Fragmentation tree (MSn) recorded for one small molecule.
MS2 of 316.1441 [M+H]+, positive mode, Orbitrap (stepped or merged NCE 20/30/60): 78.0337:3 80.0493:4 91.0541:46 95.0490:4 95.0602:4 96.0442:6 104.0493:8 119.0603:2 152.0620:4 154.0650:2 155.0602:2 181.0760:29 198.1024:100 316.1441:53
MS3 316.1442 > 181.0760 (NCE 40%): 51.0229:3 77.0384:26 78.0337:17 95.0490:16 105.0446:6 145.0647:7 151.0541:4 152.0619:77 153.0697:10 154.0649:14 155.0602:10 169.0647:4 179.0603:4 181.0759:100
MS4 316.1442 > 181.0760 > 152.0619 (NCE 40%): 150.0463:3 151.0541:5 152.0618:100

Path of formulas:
C20H18N3O+ -(C8H9NO)-> C12H9N2+ -(HN2)-> C12H8+
{"formula": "C20H17N3O", "smiles": "c1ccc(C(=NNC(=O)Cc2ccccc2)c2cccnc2)cc1"}
